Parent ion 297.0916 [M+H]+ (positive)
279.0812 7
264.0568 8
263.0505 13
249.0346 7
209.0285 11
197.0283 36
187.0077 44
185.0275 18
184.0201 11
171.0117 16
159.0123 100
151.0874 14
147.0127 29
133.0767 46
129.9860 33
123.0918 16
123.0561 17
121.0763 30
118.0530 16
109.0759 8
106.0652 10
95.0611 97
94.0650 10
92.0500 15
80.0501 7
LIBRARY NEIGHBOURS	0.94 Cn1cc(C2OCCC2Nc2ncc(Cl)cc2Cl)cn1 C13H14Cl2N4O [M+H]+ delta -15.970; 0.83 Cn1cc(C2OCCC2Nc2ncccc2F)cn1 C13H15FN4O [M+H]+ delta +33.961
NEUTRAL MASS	296.0840
FORMULA	C13H14ClFN4O
RDBE	8
GROUPS	pyridine; pyrazole; aryl fluoride; aryl chloride
NAME	5-chloro-3-fluoro-N-[(2R,3S)-2-(1-methyl-1H-pyrazol-4-yl)oxolan-3-yl]pyridin-2-amine
SMILES	n1cc(Cl)cc(F)c1NC1CCOC1c1cnn(C)c1
INSTRUMENT	Bruker timsTOF Pro 2
COLLISION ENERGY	40 eV
CCS	167.6
